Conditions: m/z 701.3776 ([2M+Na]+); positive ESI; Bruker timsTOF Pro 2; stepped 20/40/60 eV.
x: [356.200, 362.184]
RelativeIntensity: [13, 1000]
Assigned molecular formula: C20H25N3O2
Peak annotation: 362.184 C20H25N3NaO2+
